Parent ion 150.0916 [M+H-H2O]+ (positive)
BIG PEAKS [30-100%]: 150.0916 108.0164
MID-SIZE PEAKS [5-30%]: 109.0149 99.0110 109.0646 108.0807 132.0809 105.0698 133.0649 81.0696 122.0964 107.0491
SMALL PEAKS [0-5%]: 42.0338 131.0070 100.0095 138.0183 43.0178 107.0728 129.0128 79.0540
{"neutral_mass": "167.0946", "candidate_formulas": "C9H13NO2 (+1.6 ppm)", "formula": "C9H13NO2", "rdbe": "4", "smiles": "CC(=O)C1=C(C)NC(C)CC1=O", "instrument": "Orbitrap ID-X", "collision_energy": "NCE 20"}
